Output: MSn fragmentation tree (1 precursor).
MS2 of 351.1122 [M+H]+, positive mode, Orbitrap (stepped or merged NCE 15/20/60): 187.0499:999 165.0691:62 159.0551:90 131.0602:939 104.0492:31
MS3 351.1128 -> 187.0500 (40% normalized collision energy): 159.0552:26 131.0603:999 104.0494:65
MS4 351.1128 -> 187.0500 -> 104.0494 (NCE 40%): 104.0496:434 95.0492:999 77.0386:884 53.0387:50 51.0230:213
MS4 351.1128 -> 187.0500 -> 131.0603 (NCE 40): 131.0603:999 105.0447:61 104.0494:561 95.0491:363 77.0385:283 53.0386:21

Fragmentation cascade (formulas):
C15H19N4O4S+ -(C5H12N2O2S)-> C10H7N2O2+ -(C2O2)-> C8H7N2+
Formula	C15H18N4O4S
Smiles	CS(=O)(=O)N1CCN(C(=O)Cn2c(=O)cnc3ccccc32)CC1
